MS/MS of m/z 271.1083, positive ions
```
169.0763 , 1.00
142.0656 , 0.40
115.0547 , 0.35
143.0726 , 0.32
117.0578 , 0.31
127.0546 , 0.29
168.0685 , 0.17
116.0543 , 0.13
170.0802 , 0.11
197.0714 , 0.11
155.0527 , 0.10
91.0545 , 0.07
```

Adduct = [M+H]+
Neutral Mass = 270.1004
Candidate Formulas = C8H14N8OS (-0.4 ppm), C15H14N2O3 (+2.2 ppm), C10H20FO5P (-8.2 ppm); 28 CHNOPSFCl formulas within 10 ppm
Formula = C15H14N2O3
Fragments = 197.0714 C12H9N2O+; 169.0763 C11H9N2+; 168.0685 C11H8N2+; 127.0546 C10H7+; 115.0547 C9H7+
Smiles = CC(Oc1cccc(C=Cc2ccncn2)c1)C(=O)O
Name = 2-{3-[2-(pyrimidin-4-yl)ethenyl]phenoxy}propanoic acid
Instrument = Bruker timsTOF Pro 2
Collision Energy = 60 eV
Ccs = 172.6
